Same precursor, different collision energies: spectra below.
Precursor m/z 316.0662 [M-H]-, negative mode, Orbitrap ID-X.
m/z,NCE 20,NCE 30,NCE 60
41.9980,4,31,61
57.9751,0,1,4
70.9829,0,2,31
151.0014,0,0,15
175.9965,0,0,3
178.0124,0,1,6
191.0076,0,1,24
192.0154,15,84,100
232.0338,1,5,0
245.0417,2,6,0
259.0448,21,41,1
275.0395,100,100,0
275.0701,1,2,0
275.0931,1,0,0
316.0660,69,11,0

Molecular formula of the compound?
C14H12FN5OS
Classification:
Organoheterocyclic compounds > Azoles > Thiazoles
Which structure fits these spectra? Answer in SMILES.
CC(=NNc1nc(-c2ccc(F)cc2)cs1)c1nonc1C
